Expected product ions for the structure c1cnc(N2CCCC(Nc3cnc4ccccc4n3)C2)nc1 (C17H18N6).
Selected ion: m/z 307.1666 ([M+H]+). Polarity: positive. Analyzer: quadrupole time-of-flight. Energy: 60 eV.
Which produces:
strong (>30%): 108.0562 [C5H6N3+] 134.0715 [C7H8N3+]
medium (5-30%): 79.0298 [C4H3N2+] 81.0453 [C4H5N2+] 96.0563 [C4H6N3+] 106.0406 [C5H4N3+] 107.0608 [C6H7N2+] 120.0564 [C6H6N3+] 129.0454 [C8H5N2+] 133.0638 [C7H7N3+] 162.1032 [C9H12N3+]
weak (<5%): 170.0718 [C10H8N3+]
CCS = 167.8
